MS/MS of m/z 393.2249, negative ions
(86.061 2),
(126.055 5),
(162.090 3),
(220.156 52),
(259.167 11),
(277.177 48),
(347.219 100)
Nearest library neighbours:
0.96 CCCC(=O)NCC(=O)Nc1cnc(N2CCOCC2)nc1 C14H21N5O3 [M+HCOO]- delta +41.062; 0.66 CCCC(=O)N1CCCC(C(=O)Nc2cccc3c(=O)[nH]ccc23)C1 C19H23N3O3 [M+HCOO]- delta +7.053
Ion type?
[M+HCOO]-
Formula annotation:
C17H28N6O2
What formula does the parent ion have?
C18H29N6O4-
Exercise: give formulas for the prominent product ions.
347.219 C17H27N6O2-, 277.177 C13H21N6O-, 126.055 C6H8NO2-
Structure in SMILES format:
CCCC(=O)NCC(=O)Nc1c(C)nc(N2CCN(C)CC2)nc1C
Instrument:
Orbitrap ID-X
Which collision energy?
NCE 15/20/60 merged
